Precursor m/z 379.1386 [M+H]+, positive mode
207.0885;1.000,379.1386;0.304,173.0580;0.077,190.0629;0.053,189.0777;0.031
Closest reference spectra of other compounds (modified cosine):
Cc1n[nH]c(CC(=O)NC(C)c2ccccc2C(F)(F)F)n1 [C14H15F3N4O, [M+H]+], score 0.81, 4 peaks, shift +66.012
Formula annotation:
C18H17F3N4O2
Major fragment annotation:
207.0885 C9H11N4O2+; 190.0629 C9H8N3O2+; 173.0580 C9H8F3+
Connectivity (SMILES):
Cc1cc(C(=O)NC(C)c2ccc(C(F)(F)F)cc2)c2c(=O)[nH]n(C)c2n1
Instrument:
Bruker timsTOF Pro 2
Energy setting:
20 eV
CCS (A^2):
192.7
